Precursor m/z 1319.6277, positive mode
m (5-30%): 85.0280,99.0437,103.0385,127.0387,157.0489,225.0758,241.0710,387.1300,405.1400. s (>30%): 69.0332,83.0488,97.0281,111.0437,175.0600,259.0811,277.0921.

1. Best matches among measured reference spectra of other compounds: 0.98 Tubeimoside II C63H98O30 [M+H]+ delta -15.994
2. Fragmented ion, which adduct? [M+H]+
3. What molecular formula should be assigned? C63H98O29
4. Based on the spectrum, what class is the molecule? Prenol lipids / Triterpenoids
5. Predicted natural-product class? Terpenoids; Triterpenoids; Oleanane triterpenoids
6. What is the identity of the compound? Tubeimoside I
7. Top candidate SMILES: CC1OC2OC3C(OCC(O)C3O)OC(=O)C34CCC(C)(C)CC3C3=CCC5C6(C)CC(O)C(OC7OC(CO)C(O)C(O)C7OC7OCC(OC(=O)CC(C)(O)CC(=O)OC1C(OC1OCC(O)C(O)C1O)C2O)C(O)C7O)C(C)(CO)C6CCC5(C)C3(C)CC4
8. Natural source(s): Bolbostemma paniculatum
9. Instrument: Orbitrap ID-X
10. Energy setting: merged NCE 15/20/60
